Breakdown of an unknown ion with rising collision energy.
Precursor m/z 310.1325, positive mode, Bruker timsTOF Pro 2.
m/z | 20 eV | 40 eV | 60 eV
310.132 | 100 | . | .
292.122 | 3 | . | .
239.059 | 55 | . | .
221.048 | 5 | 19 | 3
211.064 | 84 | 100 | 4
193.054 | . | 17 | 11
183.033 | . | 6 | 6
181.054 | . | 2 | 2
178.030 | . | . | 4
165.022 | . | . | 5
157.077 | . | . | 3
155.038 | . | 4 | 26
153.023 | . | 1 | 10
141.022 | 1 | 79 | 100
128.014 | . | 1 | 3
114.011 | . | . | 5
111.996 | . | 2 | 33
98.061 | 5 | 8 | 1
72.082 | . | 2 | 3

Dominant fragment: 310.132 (C15H21ClN3O2+) at low energy, 141.022 (C6H6ClN2+) at high energy.
adduct: [M+H]+
formula: C15H20ClN3O2
smiles: O=C(N1CCCC1)C1(O)CCCN(c2ccc(Cl)cn2)C1
